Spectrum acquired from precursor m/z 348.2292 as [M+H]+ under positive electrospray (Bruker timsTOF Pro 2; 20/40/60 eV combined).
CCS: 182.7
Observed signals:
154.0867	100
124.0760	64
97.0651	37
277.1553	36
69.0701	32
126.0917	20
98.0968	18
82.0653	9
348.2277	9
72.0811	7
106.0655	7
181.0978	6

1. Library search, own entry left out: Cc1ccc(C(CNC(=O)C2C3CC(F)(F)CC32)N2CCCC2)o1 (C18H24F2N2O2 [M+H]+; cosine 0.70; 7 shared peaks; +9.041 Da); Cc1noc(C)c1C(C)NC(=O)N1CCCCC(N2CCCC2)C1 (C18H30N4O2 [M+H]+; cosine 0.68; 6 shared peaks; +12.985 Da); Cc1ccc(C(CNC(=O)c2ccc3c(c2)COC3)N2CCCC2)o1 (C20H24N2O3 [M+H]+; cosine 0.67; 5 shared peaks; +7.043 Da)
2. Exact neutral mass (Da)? 347.2209
3. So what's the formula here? C19H29N3O3
4. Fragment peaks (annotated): 154.0867 C8H12NO2+, 124.0760 C7H10NO+, 97.0651 C6H9O+
5. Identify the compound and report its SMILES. Cc1ccc(C(CNC(=O)CNC(=O)C2CCCC2)N2CCCC2)o1
